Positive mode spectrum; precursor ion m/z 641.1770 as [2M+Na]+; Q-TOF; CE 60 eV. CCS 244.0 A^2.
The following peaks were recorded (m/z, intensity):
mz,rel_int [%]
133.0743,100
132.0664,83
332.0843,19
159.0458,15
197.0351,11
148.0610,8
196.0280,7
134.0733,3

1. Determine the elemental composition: C14H16FN3O2S
2. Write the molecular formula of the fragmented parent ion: C28H32F2N6NaO4S2+
3. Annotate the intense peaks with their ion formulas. 197.0351 C6H10N2NaO2S+, 133.0743 C6H10N2Na+
4. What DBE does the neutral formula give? 8
5. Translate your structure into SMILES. CC(C)n1cnc(S(=O)(=O)N2CCc3cccc(F)c32)c1
